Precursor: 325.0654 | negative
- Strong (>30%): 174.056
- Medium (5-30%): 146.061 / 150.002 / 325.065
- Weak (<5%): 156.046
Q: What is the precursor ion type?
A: [M-H]-
Q: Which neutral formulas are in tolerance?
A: C17H14N2O3S (+0.5 ppm), C8H13F2N6O4P (+7.0 ppm), C15H11FN6S (-7.1 ppm), C14H15ClF4O2 (+9.2 ppm); 87 CHNOPSFCl formulas within 10 ppm
Q: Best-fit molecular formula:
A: C17H14N2O3S
Q: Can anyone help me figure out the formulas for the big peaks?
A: 174.056 C10H8NO2-; 150.002 C7H4NOS-; 146.061 C9H8NO-
Q: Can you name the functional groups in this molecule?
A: amide; alcohol; benzene ring; furan; thiazole
Q: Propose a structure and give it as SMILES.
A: O=C(NC1c2ccccc2CC1O)c1cnc(-c2ccco2)s1
Q: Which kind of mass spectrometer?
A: Bruker timsTOF Pro 2
Q: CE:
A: 20 eV
Q: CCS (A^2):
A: 189.5
